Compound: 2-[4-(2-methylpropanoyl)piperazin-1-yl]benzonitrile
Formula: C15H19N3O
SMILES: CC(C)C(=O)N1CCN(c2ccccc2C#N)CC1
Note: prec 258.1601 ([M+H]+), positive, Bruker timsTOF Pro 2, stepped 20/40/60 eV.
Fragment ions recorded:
[188.119, 100]
[145.077, 17]
[171.092, 9]
[133.077, 7]
[258.161, 7]
[144.080, 6]
[186.103, 4]
[159.092, 4]
CCS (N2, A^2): 159.8
